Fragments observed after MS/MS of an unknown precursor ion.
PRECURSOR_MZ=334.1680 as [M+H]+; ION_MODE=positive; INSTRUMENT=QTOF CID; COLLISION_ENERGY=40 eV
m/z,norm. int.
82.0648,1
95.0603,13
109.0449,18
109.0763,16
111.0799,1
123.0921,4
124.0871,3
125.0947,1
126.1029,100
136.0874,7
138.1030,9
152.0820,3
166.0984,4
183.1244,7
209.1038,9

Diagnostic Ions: 109.0449 = fluorobenzyl
Formula: C16H20FN5O2
Smiles: Cc1nn(C)c(C)c1NC(=O)CNC(=O)NCc1ccc(F)cc1
